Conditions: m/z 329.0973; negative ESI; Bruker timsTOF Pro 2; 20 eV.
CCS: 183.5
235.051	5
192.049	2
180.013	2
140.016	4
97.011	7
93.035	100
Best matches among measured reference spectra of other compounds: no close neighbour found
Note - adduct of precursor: [M-H]-
Candidate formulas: C12H21F3N2OS2 (-0.5 ppm), C17H18N2O3S (+2.3 ppm), C16H21Cl2FN2 (-6.1 ppm); 74 CHNOPSFCl formulas within 10 ppm
Neutral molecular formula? C17H18N2O3S
Determine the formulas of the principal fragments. 140.016 C6H6NOS-; 97.011 C5H5S-; 93.035 C6H5O-
Compound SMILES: O=C(NCC(=O)N1CC(Oc2ccccc2)C1)c1ccc(C)s1
